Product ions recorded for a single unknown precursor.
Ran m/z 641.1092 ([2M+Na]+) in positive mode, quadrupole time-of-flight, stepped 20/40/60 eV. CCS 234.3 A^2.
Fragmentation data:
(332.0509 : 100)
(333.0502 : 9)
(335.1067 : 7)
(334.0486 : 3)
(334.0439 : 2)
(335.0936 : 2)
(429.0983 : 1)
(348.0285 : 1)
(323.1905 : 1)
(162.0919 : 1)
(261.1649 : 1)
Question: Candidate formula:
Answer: C13H15N3O2S2
Question: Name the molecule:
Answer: N-[2-(4-methoxyphenyl)ethyl]-2-(1,3,4-thiadiazol-2-ylsulfanyl)acetamide
Question: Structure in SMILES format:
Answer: COc1ccc(CCNC(=O)CSc2nncs2)cc1
